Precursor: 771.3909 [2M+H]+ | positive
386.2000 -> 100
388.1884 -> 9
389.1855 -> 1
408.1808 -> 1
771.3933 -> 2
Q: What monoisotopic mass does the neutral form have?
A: 385.1914
Q: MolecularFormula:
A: C20H24FN5O2
Q: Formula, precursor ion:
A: C40H49F2N10O4+
Q: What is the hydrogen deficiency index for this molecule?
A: 11
Q: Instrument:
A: Bruker timsTOF Pro 2
Q: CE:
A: 20 eV
Q: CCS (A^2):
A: 268.9
